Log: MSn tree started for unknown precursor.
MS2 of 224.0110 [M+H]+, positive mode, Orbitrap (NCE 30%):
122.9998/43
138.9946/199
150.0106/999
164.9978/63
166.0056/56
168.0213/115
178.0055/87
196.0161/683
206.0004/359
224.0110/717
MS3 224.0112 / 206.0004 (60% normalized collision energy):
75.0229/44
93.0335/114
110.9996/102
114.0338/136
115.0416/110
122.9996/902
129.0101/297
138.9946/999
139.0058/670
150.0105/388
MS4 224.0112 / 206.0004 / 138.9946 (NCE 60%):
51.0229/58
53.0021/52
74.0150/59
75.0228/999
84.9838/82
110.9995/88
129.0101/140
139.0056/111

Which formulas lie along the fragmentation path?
C10H7ClNO3+, minus H2O gives C10H5ClNO2+
Q: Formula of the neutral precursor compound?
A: C10H6ClNO3
Q: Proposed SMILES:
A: O=C(O)c1ncoc1-c1ccccc1Cl
